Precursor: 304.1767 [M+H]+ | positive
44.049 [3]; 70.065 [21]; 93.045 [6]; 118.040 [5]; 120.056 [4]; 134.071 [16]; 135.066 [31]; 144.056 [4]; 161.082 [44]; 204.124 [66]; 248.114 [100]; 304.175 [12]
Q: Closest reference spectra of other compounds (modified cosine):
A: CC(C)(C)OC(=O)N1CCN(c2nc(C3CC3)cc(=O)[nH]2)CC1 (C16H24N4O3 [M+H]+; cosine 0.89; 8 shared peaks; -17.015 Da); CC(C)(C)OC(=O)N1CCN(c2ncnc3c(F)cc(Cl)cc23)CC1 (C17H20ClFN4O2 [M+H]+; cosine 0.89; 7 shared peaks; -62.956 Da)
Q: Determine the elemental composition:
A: C15H21N5O2
Q: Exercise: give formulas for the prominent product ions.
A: 248.114 C11H14N5O2+; 204.124 C10H14N5+; 161.082 C8H9N4+
Q: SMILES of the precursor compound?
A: CC(C)(C)OC(=O)N1CCN(c2ncnc3cc[nH]c23)CC1
Q: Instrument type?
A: Orbitrap ID-X, MSn scans merged into one pseudo-MS2
Q: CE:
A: NCE 20/30/40/60 merged
